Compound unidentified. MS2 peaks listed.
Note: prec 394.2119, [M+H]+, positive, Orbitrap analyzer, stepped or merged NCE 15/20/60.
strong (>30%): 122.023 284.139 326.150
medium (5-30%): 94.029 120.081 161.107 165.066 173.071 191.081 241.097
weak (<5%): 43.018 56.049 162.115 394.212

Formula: C23H27N3O3
Smiles: CC(=O)c1ccc(N2CCN(C(=O)c3ccnc(OC4CCCC4)c3)CC2)cc1
